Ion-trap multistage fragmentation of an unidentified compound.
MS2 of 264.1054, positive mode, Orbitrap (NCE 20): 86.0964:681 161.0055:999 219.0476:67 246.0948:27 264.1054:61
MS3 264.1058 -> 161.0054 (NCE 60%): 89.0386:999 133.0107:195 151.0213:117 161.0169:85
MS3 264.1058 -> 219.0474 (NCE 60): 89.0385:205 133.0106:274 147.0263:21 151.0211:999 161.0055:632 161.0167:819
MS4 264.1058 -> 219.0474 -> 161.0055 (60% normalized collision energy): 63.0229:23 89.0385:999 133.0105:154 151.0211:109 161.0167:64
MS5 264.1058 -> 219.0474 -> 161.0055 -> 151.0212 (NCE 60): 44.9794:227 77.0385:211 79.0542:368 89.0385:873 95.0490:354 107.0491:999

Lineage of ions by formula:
C14H18NO2S+ -(C5H13NO)-> C9H5OS+
C14H18NO2S+ -(C2H7N)-> C12H11O2S+ -(C3H6O)-> C9H5OS+
Which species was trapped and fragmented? [M+H]+. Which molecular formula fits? C14H17NO2S. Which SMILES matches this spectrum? CCN(CC(C)O)C(=O)c1ccc2sccc2c1.
